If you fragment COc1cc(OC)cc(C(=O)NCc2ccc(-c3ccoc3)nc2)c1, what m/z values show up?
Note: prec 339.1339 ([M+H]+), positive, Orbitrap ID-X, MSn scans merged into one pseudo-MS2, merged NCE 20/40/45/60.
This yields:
77.038(15)[C6H5+] 79.018(12) 95.049(18)[C6H7O+] 103.054(16) 107.013(10) 122.036(19)[C7H6O2+] 131.049(10) 155.070(19) 158.060(47)[C10H8NO+] 165.055(30)[C9H9O3+] 173.071(14)[C10H9N2O+] 339.133(100)[C19H19N2O4+]
